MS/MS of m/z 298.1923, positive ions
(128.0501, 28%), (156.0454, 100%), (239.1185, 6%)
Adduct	[M+H]+
Formula	C18H23N3O
Precursor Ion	C18H24N3O+
Smiles	CC(C)NC1CCCN(C(=O)c2ccc3cccnc3c2)C1
Instrument	Bruker timsTOF Pro 2
Collision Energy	40 eV
Ccs	173.8
